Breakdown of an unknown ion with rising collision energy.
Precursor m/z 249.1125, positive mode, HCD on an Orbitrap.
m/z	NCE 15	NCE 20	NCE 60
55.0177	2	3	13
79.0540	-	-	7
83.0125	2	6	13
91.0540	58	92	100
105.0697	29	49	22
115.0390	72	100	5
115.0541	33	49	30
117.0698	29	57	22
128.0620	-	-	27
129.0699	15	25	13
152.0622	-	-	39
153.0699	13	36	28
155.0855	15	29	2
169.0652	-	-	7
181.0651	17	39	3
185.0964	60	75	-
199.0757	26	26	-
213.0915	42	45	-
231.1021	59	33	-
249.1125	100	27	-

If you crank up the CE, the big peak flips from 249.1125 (C14H17O4+) to 91.0540 (C7H7+).
Question: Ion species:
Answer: [M+H]+
Question: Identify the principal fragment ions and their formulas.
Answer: 231.1021 C14H15O3+, 213.0915 C14H13O2+, 199.0757 C13H11O2+, 185.0964 C13H13O+, 181.0651 C13H9O+, 155.0855 C12H11+, 153.0699 C12H9+, 152.0622 C12H8+
Question: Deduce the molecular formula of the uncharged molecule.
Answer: C14H16O4
Question: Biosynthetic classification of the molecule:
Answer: Shikimates and Phenylpropanoids > Styrylpyrones
Question: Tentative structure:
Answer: COC1=CC(=O)OC(CCc2ccccc2)C1O
Question: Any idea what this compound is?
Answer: (+)-Dihydrokawain-5-ol
